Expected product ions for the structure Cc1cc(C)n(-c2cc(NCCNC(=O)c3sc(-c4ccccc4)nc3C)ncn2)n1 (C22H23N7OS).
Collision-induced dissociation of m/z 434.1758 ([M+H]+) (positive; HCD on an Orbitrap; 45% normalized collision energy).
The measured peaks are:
174.037,21 176.053,2 190.109,13 202.032,100 216.124,6 245.074,16 259.130,6
